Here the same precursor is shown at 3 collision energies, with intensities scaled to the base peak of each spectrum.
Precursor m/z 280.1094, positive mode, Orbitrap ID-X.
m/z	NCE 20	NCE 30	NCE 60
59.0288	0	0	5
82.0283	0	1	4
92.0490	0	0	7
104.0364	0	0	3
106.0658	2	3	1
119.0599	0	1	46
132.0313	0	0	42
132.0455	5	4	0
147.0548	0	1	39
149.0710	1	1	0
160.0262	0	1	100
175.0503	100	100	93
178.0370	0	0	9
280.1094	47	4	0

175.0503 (C9H7N2O2+) dominates at low energy and 160.0262 (C8H4N2O2+) at high energy.
State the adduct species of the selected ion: [M+H]+. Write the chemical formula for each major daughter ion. 175.0503 C9H7N2O2+, 160.0262 C8H4N2O2+, 147.0548 C8H7N2O+, 132.0313 C7H4N2O+, 119.0599 C7H7N2+. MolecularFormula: C13H14FN3O3. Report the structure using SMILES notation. c1cc(OC)n2ncc(C(=O)N3CC(F)(CO)C3)c2c1. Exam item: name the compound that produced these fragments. (3-fluoro-1-{7-methoxypyrazolo[1,5-a]pyridine-3-carbonyl}azetidin-3-yl)methanol.
